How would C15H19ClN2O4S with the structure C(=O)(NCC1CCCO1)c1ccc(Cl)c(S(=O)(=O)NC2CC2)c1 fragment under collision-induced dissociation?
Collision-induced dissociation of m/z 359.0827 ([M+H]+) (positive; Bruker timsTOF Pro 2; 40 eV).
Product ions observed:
mz_array = [85.0646, 103.0544, 115.0542, 129.0580, 130.0656, 137.9872, 149.0152, 154.0060, 158.0604, 166.0053, 179.0195, 200.9418, 202.9569, 217.9684, 222.0227, 257.9993]
intensity_array = [71, 58, 29, 64, 271, 317, 30, 98, 33, 43, 41, 33, 180, 31, 108, 1000]
CCS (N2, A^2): 186.1
